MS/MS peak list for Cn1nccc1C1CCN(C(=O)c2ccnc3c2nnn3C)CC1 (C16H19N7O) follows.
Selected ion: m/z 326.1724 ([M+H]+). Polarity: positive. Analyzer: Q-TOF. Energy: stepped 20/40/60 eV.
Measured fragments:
78.034/25 [C5H4N+], 105.045/4 [C6H5N2+], 161.046/49 [C7H5N4O+], 179.057/3, 190.073/4 [C8H8N5O+], 326.173/100 [C16H20N7O+]
CCS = 176.1
